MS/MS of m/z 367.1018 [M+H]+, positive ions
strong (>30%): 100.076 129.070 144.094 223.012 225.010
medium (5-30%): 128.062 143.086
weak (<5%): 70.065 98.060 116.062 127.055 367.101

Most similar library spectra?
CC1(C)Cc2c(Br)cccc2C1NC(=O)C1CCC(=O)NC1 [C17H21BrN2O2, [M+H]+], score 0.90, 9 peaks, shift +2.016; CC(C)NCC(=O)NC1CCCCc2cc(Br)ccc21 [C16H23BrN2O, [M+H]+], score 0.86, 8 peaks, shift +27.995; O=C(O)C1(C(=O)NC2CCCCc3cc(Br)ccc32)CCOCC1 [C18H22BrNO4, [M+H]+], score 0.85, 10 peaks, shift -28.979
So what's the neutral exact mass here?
366.0943
State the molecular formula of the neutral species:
C17H23BrN2O2
Give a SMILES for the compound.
NC1(C(=O)NC2CCCCc3cc(Br)ccc32)CCOCC1
Which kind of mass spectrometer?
Bruker timsTOF Pro 2
Collision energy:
stepped 20/40/60 eV
CCS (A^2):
181.7
